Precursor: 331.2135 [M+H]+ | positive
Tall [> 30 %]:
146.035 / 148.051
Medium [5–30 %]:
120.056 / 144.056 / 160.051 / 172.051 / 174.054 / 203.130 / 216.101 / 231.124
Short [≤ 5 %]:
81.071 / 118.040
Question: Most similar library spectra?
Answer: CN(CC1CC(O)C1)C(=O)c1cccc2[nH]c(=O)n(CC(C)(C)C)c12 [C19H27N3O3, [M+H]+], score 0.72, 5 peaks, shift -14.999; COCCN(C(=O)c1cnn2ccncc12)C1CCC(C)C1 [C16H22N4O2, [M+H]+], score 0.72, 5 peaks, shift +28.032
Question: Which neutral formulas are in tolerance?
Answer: C18H26N4O2 (+2.0 ppm), C13H24F2N8 (-9.0 ppm), C15H27F5N2 (-9.7 ppm); 19 CHNOPSFCl formulas within 10 ppm
Question: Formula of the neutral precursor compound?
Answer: C18H26N4O2
Question: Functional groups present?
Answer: amide; pyrazole
Question: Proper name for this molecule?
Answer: N-(3-ethoxy-2,2-dimethylcyclobutyl)-N-propylpyrazolo[1,5-a]pyrazine-3-carboxamide
Question: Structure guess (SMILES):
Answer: C1C(OCC)C(C)(C)C1N(CCC)C(=O)c1cnn2ccncc12
Question: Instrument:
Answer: Bruker timsTOF Pro 2
Question: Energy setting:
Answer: 40 eV
Question: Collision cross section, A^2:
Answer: 188.2
